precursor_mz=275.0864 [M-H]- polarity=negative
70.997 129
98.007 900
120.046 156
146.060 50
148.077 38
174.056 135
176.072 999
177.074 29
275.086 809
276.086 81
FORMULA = C14H16N2O2S
FRAGMENTS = 176.072 C10H10NO2-, 120.046 C7H6NO-, 98.007 C4H4NS-
GROUPS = amide, alcohol, benzene ring, thiazole
SMILES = n1csc(C(=O)Nc2cccc(CCCO)c2)c1C
NAME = N-[3-(3-hydroxypropyl)phenyl]-4-methyl-1,3-thiazole-5-carboxamide
INSTRUMENT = Bruker timsTOF Pro 2
COLLISION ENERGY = 20 eV
CCS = 165.5
